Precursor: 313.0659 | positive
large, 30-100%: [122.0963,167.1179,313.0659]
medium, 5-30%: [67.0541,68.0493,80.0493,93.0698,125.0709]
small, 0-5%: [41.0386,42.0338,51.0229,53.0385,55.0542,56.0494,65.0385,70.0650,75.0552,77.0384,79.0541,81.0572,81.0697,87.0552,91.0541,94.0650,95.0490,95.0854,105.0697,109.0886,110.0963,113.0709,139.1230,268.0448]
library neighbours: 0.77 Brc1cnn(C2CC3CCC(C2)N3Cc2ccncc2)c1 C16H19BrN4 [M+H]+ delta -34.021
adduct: [M+H]+
formula: C12H17BrN4O
diagnostic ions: 70.0650 = pyrrolinium (proline/pyrrolidine immonium)
smiles: NC(=O)CN1C2CCC1CC(n1cc(Br)cn1)C2
instrument: Orbitrap ID-X, MSn scans merged into one pseudo-MS2
collision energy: NCE 20/40/45/60 merged
